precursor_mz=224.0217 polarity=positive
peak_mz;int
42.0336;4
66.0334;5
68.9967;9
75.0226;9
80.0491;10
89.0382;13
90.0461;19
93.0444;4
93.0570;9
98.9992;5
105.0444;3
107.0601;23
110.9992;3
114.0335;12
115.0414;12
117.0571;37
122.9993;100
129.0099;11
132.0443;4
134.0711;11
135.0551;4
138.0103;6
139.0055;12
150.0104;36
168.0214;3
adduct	[M+H]+
candidate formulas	C8H6N3O3P (-1.1 ppm), C7H2FN5O3 (+1.1 ppm), C9H6ClN3O2 (-1.9 ppm), C5H4F3N5S (+2.1 ppm); 6 CHNOPSFCl formulas within 5 ppm
formula	C9H6ClN3O2
fragments	110.9992 C6H4Cl+; 75.0226 C6H3+
instrument	Orbitrap ID-X
collision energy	NCE 60
